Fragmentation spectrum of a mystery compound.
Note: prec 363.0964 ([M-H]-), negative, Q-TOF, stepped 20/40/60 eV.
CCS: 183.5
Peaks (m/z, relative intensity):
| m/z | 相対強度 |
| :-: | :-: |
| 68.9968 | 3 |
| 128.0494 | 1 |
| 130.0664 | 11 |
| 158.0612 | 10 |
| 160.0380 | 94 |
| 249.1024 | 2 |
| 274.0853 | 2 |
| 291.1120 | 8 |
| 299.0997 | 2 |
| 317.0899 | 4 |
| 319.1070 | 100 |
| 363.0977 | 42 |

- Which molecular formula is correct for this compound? C18H15F3N2O3
- Compound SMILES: Cc1nc(C(F)(F)F)ccc1C(=O)N1Cc2ccccc2CC1C(=O)O
- Identify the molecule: 2-[2-methyl-6-(trifluoromethyl)pyridine-3-carbonyl]-1,2,3,4-tetrahydroisoquinoline-3-carboxylic acid
